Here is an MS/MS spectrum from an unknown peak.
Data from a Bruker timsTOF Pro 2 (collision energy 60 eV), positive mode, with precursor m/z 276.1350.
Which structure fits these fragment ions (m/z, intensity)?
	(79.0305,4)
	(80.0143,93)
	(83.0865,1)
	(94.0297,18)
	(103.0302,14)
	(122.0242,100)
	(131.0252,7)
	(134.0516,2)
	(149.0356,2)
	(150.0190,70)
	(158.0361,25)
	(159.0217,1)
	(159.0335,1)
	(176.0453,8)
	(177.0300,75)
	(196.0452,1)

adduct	[M+H]+
neutral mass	275.1270
precursor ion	C14H18N3O3+
fragments	177.0300 C8H5N2O3+; 176.0453 C8H6N3O2+; 158.0361 C8H4N3O+; 131.0252 C7H3N2O+; 103.0302 C6H3N2+
formula	C14H17N3O3
rdbe	8
groups	amide; furan; pyrimidine
name	N-(1-cyclopropylpropan-2-yl)-6-methyl-4-oxo-3H,4H-furo[2,3-d]pyrimidine-5-carboxamide
smiles	Cc1oc2nc[nH]c(=O)c2c1C(=O)NC(C)CC1CC1
